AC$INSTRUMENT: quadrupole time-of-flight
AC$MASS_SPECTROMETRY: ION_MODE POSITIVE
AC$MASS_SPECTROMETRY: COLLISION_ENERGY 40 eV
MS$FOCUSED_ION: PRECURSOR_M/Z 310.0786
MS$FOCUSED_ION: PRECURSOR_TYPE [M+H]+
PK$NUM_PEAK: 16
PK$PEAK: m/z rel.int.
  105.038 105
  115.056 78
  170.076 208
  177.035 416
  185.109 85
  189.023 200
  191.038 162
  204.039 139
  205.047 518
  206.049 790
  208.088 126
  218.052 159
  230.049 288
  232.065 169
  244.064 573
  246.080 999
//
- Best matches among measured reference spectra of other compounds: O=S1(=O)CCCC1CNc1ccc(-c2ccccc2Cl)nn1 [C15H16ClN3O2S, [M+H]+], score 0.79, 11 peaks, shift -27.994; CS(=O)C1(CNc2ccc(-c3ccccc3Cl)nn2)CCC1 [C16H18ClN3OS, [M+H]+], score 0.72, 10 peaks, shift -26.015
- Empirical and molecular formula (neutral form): C14H16ClN3OS
- Which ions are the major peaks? 246.080 C13H13ClN3+, 244.064 C13H11ClN3+, 230.049 C12H9ClN3+, 206.049 C10H9ClN3+, 189.023 C10H6ClN2+
- Structural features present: benzene ring; aryl chloride
- Elucidated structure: N(c1ccc(-c2ccccc2Cl)nn1)C(C)CS(C)=O
